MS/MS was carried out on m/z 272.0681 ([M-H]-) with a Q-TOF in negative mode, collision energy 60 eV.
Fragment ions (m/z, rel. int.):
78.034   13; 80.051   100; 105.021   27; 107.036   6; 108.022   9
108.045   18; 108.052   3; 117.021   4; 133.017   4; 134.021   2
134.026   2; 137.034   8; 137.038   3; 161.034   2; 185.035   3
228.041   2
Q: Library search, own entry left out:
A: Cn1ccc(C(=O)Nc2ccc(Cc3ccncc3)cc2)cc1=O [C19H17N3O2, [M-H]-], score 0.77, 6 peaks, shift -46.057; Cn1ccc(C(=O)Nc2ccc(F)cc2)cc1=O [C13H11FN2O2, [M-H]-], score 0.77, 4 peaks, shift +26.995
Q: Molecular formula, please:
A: C13H11N3O4
Q: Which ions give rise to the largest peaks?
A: 137.034 C6H5N2O2-; 133.017 C7H3NO2-; 108.045 C6H6NO-; 80.051 C5H6N-; 78.034 C5H4N-
Q: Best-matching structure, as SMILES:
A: Cn1ccc(C(=O)Nc2ccc([N+](=O)[O-])cc2)cc1=O
